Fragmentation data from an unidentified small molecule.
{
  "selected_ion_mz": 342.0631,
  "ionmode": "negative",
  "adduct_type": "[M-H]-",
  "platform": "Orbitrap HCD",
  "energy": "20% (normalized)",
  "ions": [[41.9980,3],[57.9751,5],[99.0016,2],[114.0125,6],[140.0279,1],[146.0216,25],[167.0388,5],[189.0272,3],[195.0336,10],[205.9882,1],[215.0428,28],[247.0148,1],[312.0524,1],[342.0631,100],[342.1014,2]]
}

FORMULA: C13H12F3N5OS
SMILES: Cc1nnc(N2CC(NC(=O)c3ccc(C(F)(F)F)nc3)C2)s1
